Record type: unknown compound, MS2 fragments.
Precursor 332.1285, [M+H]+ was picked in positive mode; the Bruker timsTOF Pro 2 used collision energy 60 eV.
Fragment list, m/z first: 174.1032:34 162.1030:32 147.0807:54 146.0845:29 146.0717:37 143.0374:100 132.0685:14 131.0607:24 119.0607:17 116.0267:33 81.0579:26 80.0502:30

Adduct [M+H]+ -> M = 332.1285 - 1.0073 = 331.1212 Da
Mass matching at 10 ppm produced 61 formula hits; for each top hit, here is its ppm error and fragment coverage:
C14H17N7OS -0.9 ppm, 100%
C11H15F2N7O3 +2.4 ppm, 100%
C13H21N3O5S +3.1 ppm, 100%
C16H18ClN5O +3.7 ppm, 100%
C15H18N5O2P +4.3 ppm, 100%
Coverage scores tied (C16H18ClN5O, C14H17N7OS); formula set to C16H18ClN5O (+3.7 ppm, RDBE 10).
Diagnostic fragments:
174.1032 C10H12N3+, loss of C6H7ClN2O
162.1030 C9H12N3+, loss of C7H7ClN2O
146.0717 C8H8N3+, loss of C8H11ClN2O
143.0374 C6H8ClN2+, loss of C10H11N3O
80.0502 C5H6N+, loss of C11H13ClN4O
Observed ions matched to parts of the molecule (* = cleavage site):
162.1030 *N(C)c1nc2ccccc2n1C
143.0374 *Cn1nc(C)c(Cl)c1C
The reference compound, Cc1nn(CC(=O)N(C)c2nc3ccccc3n2C)c(C)c1Cl, has the formula C16H18ClN5O.
